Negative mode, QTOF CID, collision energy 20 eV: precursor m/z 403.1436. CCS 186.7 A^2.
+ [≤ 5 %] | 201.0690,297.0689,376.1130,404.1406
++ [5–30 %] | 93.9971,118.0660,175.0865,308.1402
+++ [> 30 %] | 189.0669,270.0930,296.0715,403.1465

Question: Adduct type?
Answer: [M-H]-
Question: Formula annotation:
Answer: C19H24N4O4S
Question: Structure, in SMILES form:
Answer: CNS(=O)(=O)Cc1ccc(CNC(=O)CNC(=O)NCc2ccccc2)cc1
Question: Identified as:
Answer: 2-[(benzylcarbamoyl)amino]-N-({4-[(methylsulfamoyl)methyl]phenyl}methyl)acetamide
